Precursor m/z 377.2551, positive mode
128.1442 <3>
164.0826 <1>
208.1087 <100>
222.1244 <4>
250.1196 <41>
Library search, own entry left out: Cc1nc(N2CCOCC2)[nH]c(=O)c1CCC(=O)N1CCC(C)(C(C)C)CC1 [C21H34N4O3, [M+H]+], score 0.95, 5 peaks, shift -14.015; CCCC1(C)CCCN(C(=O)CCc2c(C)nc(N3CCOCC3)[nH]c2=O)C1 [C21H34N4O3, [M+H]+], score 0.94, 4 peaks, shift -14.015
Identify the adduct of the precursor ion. [M+H]+
Candidate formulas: C20H32N4O3 (+1.0 ppm), C20H40O2S2 (+2.3 ppm), C20H32F4N2 (-6.2 ppm), C17H36N4O3S (-7.9 ppm); 24 CHNOPSFCl formulas within 10 ppm
What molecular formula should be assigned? C20H32N4O3
RDB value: 7
Enter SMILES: CCC1CCCN(C(=O)CCc2c(C)nc(N3CCOCC3)[nH]c2=O)CC1
Compound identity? 5-[3-(4-ethylazepan-1-yl)-3-oxopropyl]-6-methyl-2-(morpholin-4-yl)-3,4-dihydropyrimidin-4-one
Which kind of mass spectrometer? Bruker timsTOF Pro 2
Collision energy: 40 eV
Collision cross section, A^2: 201.5
